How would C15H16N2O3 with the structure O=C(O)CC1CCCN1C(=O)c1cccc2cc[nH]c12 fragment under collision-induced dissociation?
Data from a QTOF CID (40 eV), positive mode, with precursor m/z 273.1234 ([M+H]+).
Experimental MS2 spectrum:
mz: [89.0394,116.0503,144.0449]
height: [0.055,0.755,1.000]
